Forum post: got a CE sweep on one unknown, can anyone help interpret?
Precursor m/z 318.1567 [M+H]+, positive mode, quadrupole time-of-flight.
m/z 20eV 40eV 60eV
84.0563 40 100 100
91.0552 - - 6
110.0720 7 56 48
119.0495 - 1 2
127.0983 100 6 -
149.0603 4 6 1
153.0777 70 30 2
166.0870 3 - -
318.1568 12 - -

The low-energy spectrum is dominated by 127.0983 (C5H11N4+), the high-energy spectrum by 84.0563 (C3H6N3+).
- Write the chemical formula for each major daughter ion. 153.0777 C6H9N4O+; 127.0983 C5H11N4+; 110.0720 C5H8N3+; 84.0563 C3H6N3+
- Determine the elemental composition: C15H19N5O3
- Assigned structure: CC(NC(=O)NCCc1ccc2c(c1)OCO2)c1nncn1C
